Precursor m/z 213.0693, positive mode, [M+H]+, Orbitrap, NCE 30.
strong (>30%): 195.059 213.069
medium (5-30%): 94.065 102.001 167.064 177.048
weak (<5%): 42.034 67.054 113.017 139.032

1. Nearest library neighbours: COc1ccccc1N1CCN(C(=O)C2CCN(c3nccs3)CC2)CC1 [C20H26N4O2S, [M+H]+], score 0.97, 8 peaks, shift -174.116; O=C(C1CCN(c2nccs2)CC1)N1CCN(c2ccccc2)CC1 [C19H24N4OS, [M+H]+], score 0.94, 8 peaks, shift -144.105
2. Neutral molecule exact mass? 212.0619
3. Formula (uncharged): C9H12N2O2S
4. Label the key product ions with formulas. 195.059 C9H11N2OS+, 177.048 C9H9N2S+, 167.064 C8H11N2S+, 94.065 C6H8N+
5. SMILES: C1CC(C(=O)O)CN(c2nccs2)C1
